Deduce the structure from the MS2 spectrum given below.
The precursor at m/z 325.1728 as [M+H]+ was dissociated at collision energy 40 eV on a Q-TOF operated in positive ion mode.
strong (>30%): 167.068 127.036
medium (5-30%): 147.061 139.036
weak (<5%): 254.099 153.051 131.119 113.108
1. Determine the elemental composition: C17H22F2N2O2
2. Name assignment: 2-{4-[1-(2,6-difluorophenyl)cyclobutanecarbonyl]piperazin-1-yl}ethan-1-ol
3. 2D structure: O=C(N1CCN(CCO)CC1)C1(c2c(F)cccc2F)CCC1
